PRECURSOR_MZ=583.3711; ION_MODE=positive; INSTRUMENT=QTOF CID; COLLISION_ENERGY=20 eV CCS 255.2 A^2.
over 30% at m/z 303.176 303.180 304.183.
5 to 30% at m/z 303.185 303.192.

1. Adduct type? [2M+Na]+
2. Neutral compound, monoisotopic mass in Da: 280.1899
3. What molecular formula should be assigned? C14H24N4O2
4. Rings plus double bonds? 5
